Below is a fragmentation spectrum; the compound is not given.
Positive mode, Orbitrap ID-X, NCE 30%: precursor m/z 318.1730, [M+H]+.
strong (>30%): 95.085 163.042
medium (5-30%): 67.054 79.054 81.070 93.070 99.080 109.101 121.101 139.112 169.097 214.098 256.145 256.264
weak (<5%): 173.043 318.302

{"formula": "C15H27NO4S", "smiles": "O=S(=O)(CCC1CCOC1)NC1CCCC12CCOCC2"}
